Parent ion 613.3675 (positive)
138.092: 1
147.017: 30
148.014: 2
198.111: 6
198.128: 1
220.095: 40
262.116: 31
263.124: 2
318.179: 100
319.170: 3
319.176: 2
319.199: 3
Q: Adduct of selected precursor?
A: [2M+Na]+
Q: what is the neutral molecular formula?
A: C15H25N3O3
Q: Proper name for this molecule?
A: 3-(3-tert-butyl-1,2,4-oxadiazol-5-yl)-1-(2,6-dimethylmorpholin-4-yl)propan-1-one
Q: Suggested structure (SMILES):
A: CC(C)(C)c1noc(CCC(=O)N2CC(C)OC(C)C2)n1
Q: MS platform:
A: Bruker timsTOF Pro 2
Q: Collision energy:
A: 60 eV
Q: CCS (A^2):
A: 251.0
